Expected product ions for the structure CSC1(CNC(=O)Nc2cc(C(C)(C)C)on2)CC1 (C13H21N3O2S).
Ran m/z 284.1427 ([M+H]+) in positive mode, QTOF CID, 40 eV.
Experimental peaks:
70.0656; 6% <C4H8N+> | 73.0114; 38% <C3H5S+> | 79.0548; 4% | 86.0970; 7% | 96.0811; 4% <C6H10N+> | 97.0400; 4% | 98.0970; 5% <C6H12N+> | 101.0425; 35% <C5H9S+> |
111.0553; 5% <C5H7N2O+> | 113.1078; 4% <C6H13N2+> | 141.1027; 67% <C7H13N2O+> | 167.0819; 100% <C8H11N2O2+>
